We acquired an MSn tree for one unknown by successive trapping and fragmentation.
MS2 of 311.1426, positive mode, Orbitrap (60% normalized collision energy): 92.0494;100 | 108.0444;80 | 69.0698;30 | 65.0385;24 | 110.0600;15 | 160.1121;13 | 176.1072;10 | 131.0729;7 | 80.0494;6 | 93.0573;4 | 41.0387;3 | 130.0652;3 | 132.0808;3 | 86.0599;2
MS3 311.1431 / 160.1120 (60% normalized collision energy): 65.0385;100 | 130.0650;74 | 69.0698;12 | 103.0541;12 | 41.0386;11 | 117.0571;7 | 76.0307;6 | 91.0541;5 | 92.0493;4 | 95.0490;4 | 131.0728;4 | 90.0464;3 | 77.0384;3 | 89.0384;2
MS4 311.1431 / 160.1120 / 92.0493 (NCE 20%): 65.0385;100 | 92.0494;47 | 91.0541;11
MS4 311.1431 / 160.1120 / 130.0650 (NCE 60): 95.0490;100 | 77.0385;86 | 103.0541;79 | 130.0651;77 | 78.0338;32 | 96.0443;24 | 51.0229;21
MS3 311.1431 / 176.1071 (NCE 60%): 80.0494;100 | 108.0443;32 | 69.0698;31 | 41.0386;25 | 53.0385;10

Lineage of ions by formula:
C15H23N2O3S+, minus C4H9NO3S gives C11H14N+, minus C5H8 gives C6H6N+
C15H23N2O3S+, minus C4H9NO3S gives C11H14N+, minus C2H6 gives C9H8N+
Q: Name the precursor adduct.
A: [M+H]+
Q: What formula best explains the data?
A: C15H22N2O3S
Q: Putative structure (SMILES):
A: O=S(=O)(c1ccc(NC2CCCC2)cc1)N1CCOCC1
